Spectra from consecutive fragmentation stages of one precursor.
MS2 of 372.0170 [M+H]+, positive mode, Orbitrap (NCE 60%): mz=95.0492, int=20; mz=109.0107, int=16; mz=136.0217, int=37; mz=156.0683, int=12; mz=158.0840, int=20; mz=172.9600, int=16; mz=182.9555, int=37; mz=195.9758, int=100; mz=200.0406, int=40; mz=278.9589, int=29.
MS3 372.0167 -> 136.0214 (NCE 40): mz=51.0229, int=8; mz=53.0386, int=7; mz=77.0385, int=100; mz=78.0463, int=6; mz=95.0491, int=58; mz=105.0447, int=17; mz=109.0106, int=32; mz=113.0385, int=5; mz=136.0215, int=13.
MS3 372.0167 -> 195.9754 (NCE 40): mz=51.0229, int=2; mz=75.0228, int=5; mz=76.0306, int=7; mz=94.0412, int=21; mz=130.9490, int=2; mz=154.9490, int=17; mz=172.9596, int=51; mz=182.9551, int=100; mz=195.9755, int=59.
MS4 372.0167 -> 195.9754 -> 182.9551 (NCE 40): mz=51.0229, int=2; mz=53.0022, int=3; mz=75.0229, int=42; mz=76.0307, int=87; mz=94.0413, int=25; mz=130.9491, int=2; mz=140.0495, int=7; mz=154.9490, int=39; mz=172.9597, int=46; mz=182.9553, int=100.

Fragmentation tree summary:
C17H15BrN3S+ -(C10H9BrN2)-> C7H6NS+
{"formula": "C17H14BrN3S", "smiles": "c1cc(Br)ccc1-n1ncc(C(=S)Nc2ccccc2)c1C", "name": "1-(4-bromophenyl)-5-methyl-N-phenyl-1H-pyrazole-4-carbothioamide"}
